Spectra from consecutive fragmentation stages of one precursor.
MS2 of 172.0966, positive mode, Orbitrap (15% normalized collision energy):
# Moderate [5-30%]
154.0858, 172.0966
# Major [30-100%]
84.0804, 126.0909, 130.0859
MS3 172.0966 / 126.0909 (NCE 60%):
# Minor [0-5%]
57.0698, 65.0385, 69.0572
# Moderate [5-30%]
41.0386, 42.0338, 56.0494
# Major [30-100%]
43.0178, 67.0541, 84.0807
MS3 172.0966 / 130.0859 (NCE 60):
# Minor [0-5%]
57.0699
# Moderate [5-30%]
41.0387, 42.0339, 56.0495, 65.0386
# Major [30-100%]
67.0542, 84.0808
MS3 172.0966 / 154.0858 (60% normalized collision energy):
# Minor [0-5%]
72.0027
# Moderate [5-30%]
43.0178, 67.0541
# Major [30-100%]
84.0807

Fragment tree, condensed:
C8H14NO3+, minus CH2O2 gives C7H12NO+
C8H14NO3+, minus C2H2O gives C6H12NO2+
C8H14NO3+, minus H2O gives C8H12NO2+
Adduct: [M+H]+
Formula: C8H13NO3
Smiles: CC(=O)NC1(C(=O)O)CCCC1
Name: 1-acetamidocyclopentane-1-carboxylic acid
